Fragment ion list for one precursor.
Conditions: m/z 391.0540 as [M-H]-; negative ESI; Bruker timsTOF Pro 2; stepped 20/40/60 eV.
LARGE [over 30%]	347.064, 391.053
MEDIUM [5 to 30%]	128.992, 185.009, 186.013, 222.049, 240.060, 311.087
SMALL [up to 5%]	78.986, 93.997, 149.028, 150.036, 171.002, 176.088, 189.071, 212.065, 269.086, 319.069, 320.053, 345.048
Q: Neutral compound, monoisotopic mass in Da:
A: 392.0609
Q: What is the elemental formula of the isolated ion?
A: C15H17ClFN2O5S-
Q: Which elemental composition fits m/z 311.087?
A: C14H16FN2O3S-
Q: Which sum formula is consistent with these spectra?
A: C15H18ClFN2O5S
Q: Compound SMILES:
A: CS(=O)(=O)N1CCC(N(CC(=O)O)C(=O)c2ccc(F)c(Cl)c2)CC1
